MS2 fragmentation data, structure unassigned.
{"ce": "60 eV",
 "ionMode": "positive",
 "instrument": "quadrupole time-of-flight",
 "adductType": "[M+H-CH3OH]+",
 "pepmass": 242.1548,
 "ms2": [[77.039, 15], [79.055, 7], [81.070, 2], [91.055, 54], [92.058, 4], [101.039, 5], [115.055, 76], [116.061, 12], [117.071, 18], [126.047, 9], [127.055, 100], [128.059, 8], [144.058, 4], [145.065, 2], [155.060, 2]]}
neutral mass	273.1729
precursor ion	C16H20NO+
formula	C17H23NO2
rdbe	7
groups	amide; methoxy; benzene ring
smiles	COC1(CCNC(=O)C2CC2c2ccccc2)CCC1
